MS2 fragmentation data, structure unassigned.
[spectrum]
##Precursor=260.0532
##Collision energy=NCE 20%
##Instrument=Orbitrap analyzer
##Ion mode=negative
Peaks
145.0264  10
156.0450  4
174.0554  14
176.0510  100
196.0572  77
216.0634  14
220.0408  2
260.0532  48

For [M-H]- the neutral molecule weighs 260.0532 + 1.0073 = 261.0605.
17 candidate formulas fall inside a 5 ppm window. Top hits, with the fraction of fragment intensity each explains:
C6H11ClF3N5O +0.2 ppm, 88%
C5H11F3N5O2P +0.9 ppm, 88%
C8H17ClFNO3S +1.2 ppm, 80%
C14H9F2NO2 +1.3 ppm, 88%
C11H10F3NO3 -3.1 ppm, 97%
The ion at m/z 145.0264 discriminates the candidates: C11H10F3NO3 gives C7H4F3-, while C14H9F2NO2 offers no subformula.
The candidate C11H10F3NO3 wins on explained fragment intensity; error -3.1 ppm, RDBE 6.
Main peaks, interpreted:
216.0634 C10H9F3NO-, loss of carbon dioxide (CO2)
196.0572 C10H8F2NO-, loss of CHFO2
176.0510 C10H7FNO-, loss of CH2F2O2
174.0554 C10H8NO2-, loss of CHF3O
156.0450 C10H6NO-, loss of CH3F3O2
145.0264 C7H4F3-, loss of C4H5NO3
The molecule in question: 2-{N-methyl-1-[3-(trifluoromethyl)phenyl]formamido}acetic acid (C11H10F3NO3), SMILES OC(=O)CN(C)C(=O)c1cccc(C(F)(F)F)c1.
